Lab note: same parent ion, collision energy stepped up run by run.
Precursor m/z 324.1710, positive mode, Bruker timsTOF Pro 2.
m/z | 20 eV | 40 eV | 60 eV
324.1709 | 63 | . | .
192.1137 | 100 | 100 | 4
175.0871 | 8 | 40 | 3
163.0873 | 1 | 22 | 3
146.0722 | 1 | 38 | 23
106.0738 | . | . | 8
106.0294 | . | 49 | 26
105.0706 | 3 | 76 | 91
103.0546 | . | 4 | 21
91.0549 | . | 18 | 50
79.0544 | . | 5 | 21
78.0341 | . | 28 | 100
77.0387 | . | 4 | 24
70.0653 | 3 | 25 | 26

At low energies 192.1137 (C10H14N3O+) dominates the spectrum; 78.0341 (C5H4N+) does so at high energies.
Adduct: [M+H]+
Fragments: 192.1137 C10H14N3O+, 175.0871 C10H11N2O+, 163.0873 C9H11N2O+, 146.0722 C8H8N3+, 106.0294 C6H4NO+, 105.0706 C8H9+, 103.0546 C8H7+, 91.0549 C7H7+
Formula: C19H21N3O2
Smiles: O=C(NC1CCN(C(=O)CCc2ccccc2)C1)c1ccccn1
